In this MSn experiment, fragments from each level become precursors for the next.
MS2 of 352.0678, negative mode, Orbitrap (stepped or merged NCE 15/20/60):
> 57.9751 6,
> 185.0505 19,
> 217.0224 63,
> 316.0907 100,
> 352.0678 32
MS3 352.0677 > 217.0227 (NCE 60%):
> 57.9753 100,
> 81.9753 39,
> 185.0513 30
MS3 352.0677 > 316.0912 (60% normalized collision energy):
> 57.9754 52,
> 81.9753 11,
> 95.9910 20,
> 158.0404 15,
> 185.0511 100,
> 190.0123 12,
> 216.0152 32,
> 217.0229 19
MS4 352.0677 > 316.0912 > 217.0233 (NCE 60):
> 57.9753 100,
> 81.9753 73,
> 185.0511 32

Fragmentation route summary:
C16H16ClFN3OS- -(ClH)-> C16H15FN3OS- -(C5H9NO)-> C11H6FN2S-
Precursor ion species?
[M+Cl]-
Which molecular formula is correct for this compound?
C16H16FN3OS
Propose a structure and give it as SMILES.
CC(C)(C)NC(=O)c1csc2nc(-c3ccc(F)cc3)cn12
